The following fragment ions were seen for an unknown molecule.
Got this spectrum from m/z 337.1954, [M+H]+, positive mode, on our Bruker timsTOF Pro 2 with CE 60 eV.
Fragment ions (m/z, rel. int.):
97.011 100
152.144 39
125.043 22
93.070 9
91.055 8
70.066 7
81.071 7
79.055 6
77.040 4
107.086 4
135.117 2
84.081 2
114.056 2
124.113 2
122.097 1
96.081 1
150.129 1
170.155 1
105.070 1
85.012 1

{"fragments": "152.144 C10H18N+; 125.043 C7H9S+; 97.011 C5H5S+; 93.070 C7H9+; 91.055 C7H7+; 81.071 C6H9+; 79.055 C6H7+; 70.066 C4H8N+", "diagnostic_ions": "70.066 = pyrrolinium (proline/pyrrolidine immonium)", "formula": "C18H28N2O2S", "name": "2-(2-hydroxycyclohexyl)-N-[1-(thiophen-2-yl)propyl]pyrrolidine-1-carboxamide", "smiles": "CCC(NC(=O)N1CCCC1C1CCCCC1O)c1cccs1"}
